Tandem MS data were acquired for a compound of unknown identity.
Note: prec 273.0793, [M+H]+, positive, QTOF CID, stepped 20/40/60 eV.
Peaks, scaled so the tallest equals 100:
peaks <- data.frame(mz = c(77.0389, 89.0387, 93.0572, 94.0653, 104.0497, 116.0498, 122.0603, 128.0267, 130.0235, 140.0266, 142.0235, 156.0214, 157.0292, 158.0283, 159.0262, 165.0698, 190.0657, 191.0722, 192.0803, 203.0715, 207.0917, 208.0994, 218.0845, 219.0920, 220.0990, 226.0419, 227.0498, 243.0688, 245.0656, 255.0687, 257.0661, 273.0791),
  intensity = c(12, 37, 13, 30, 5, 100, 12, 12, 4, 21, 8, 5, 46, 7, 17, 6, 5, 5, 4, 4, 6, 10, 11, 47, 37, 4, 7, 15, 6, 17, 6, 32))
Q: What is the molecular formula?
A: C15H13ClN2O
Q: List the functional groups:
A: alcohol; aniline nitrogen; nitrile; benzene ring; aryl chloride
Q: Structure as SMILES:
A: N#Cc1ccccc1CNc1cc(CO)ccc1Cl
